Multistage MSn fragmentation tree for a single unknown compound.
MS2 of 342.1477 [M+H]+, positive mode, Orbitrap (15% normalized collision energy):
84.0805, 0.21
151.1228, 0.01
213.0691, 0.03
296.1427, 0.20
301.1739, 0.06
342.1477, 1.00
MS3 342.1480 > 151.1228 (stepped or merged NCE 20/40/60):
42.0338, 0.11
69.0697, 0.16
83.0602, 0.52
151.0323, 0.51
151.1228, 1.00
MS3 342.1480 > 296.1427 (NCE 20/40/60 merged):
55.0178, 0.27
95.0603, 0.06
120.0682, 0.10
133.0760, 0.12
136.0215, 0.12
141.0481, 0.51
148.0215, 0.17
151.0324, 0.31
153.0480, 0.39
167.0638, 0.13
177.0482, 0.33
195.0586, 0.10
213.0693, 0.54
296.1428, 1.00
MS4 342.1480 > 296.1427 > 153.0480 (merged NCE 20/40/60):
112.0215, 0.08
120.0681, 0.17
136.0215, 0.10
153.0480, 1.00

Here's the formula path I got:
C15H24N3O4S+ -(C6H9NO4S)-> C9H15N2+
C15H24N3O4S+ -(CH2O2)-> C14H22N3O2S+ -(C7H13NO2)-> C7H9N2S+
Formula	C15H23N3O4S
Smiles	Cn1cc(S(=O)(=O)N2CCCCC2C(=O)O)c(C2CCCC2)n1
